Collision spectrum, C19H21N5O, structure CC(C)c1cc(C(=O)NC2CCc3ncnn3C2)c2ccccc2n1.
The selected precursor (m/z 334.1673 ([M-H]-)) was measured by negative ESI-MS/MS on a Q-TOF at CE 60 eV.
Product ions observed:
81.0337 (7, C5H5O-), 82.0415 (3, C3H4N3-), 120.0573 (14, C6H6N3-), 153.0592 (5, C11H7N-), 155.0741 (7, C11H9N-), 168.0812 (8, C12H10N-), 170.0983 (100, C12H12N-)
